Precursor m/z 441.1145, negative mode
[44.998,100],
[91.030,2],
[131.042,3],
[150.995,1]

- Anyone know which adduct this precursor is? [M+HCOO]-
- Formulas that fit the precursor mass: C18H19ClF2N4O2 (-0.4 ppm), C15H22F2N2O6S (-0.9 ppm), C16H23F3N2O2S2 (+2.5 ppm), C29H16O2 (+3.2 ppm); 88 CHNOPSFCl formulas within 5 ppm
- What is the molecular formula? C18H19ClF2N4O2
- Assign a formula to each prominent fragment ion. 131.042 C5H5F2N2-
- Instrument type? Orbitrap ID-X
- Energy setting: NCE 60
